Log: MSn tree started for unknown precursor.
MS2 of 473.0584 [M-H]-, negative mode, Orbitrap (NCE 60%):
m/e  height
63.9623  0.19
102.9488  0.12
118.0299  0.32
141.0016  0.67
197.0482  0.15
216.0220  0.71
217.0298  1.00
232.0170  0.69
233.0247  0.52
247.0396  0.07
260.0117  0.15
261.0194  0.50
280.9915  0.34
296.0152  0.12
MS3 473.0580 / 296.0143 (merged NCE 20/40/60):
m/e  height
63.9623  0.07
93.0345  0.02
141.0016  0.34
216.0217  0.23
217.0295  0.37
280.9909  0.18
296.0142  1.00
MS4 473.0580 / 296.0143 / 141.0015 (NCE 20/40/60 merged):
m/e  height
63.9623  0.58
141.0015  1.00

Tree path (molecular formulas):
C22H18ClN2O6S-, minus C9H7NO3 gives C13H11ClNO3S-, minus C7H6ClNO gives C6H5O2S-
1. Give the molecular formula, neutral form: C22H19ClN2O6S
2. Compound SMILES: COc1ccc(Cl)cc1N(CC(=O)Nc1ccc2c(c1)OCO2)S(=O)(=O)c1ccccc1
